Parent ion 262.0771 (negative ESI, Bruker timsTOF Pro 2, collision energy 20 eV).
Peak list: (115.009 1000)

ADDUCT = [M-H]-
NEUTRAL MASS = 263.0841
PRECURSOR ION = C11H12N5OS-
FRAGMENTS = 115.009 C2H3N4S-
FORMULA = C11H13N5OS
RDBE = 8
GROUPS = amide; thioether; benzene ring
SMILES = Cc1ccccc1NC(=O)CSc1nnnn1C
